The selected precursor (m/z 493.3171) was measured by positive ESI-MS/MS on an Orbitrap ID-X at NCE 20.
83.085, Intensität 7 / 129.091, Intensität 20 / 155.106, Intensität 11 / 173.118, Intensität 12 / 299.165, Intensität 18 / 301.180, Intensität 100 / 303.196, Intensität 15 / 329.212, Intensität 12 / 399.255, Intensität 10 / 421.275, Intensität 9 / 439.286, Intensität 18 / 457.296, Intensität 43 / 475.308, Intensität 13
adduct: [M+H-H2O]+
candidate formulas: C16H41F3N10O5 (-1.9 ppm), C24H42F4N4O3 (+2.1 ppm), C28H46O8 (+2.2 ppm), C23H51N4O2PS2 (+2.5 ppm), C22H47FN6O2S2 (+3.5 ppm); 57 CHNOPSFCl formulas within 5 ppm
formula: C28H46O8
fragments: 475.308 C28H43O6+, 457.296 C28H41O5+, 439.286 C28H39O4+, 303.196 C19H27O3+, 301.180 C19H25O3+, 299.165 C19H23O3+, 173.118 C9H17O3+, 129.091 C7H13O2+
neutral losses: H2O (water) to 475.308; H4O2 (two waters) to 457.296
np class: Terpenoids / Steroids / Ecdysteroids
smiles: CC(CC(O)C(C)(O)C1CCC2(O)C3=CC(=O)C4CC(O)C(O)CC4(C)C3CCC12C)C(C)(O)CO
reported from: Chenopodium quinoa
